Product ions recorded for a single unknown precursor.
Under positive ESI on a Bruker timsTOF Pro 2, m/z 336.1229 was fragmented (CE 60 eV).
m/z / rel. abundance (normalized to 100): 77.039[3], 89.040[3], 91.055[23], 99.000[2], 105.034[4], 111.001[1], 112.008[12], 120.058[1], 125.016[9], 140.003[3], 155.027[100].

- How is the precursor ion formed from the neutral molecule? [M+H]+
- Uncharged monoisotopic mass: 335.1149
- Which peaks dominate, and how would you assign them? 155.027 C8H8ClO+, 125.016 C7H6Cl+, 112.008 C6H5Cl+, 105.034 C7H5O+, 91.055 C7H7+, 77.039 C6H5+
- Which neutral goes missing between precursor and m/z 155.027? C7H11N5O
- Characteristic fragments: 125.016 = chlorobenzyl; 91.055 = benzyl/tropylium; 77.039 = phenyl
- Formula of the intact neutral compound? C15H18ClN5O2
- RDB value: 9
- SMILES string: c1cc(OC)cc(Cl)c1CN1CCC(n2cc(C(N)=O)nn2)C1
